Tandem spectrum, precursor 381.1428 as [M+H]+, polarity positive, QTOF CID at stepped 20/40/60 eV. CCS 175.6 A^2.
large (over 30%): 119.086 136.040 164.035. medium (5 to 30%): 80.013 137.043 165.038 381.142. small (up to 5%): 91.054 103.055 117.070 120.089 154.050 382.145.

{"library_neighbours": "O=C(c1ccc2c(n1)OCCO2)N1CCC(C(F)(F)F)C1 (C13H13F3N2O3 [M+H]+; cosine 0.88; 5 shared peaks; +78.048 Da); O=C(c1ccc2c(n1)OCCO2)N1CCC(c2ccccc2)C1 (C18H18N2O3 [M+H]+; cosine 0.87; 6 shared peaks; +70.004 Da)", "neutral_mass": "380.1348", "formula": "C19H19F3N2O3", "fragments": "164.035 C8H6NO3+; 91.054 C7H7+; 80.013 C4H2NO+", "diagnostic_ions": "91.054 = benzyl/tropylium", "name": "N-[2-(4-methylphenyl)ethyl]-N-(2,2,2-trifluoroethyl)-2H,3H-[1,4]dioxino[2,3-b]pyridine-6-carboxamide", "smiles": "Cc1ccc(CCN(CC(F)(F)F)C(=O)c2ccc3c(n2)OCCO3)cc1"}
